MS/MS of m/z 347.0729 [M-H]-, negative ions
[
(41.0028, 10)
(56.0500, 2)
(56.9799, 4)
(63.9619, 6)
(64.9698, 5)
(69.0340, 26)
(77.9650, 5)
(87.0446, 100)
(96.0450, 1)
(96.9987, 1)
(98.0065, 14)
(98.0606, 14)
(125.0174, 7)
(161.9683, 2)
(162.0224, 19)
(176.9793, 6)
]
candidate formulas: C15H17N4O2PS (-2.3 ppm), C22H9FN4 (-2.7 ppm), C13H20N2O5S2 (-3.4 ppm), C10H22Cl2N4O3S (+3.5 ppm), C16H22ClFOS2 (+4.9 ppm); 57 CHNOPSFCl formulas within 5 ppm
formula: C13H20N2O5S2
fragments: 162.0224 C5H8NO3S-, 87.0446 C4H7O2-, 69.0340 C4H5O-
smiles: Cc1ncc(S(=O)(=O)N2CCC(O)(C(C)(C)C(=O)O)CC2)s1
instrument: Orbitrap ID-X
collision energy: 60% (normalized)
